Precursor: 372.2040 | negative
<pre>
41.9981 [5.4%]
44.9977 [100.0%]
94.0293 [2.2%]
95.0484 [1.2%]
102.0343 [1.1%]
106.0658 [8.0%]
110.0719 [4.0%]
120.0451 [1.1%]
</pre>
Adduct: [M+HCOO]-
Formula: C18H25N5O
Fragments: 110.0719 C5H8N3-, 106.0658 C7H8N-, 41.9981 CNO-
Diagnostic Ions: 41.9981 = cyanate
Smiles: C(C)c1cncc(C(=O)NC2CCCN(c3cc(C)nn3C)C2)c1
Instrument: Orbitrap ID-X
Collision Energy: NCE 60%
